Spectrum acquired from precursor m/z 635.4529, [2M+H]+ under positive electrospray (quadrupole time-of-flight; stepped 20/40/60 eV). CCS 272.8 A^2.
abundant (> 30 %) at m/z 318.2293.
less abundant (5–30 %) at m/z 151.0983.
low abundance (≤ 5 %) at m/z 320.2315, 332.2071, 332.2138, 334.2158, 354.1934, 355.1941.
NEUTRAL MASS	317.2216
FORMULA	C17H27N5O
FRAGMENTS	318.2293 C17H28N5O+, 151.0983 C7H11N4+
SMILES	Cc1nnc2n1CC(C(=O)N1CC=C(C(C)(C)C)CC1)N(C)C2
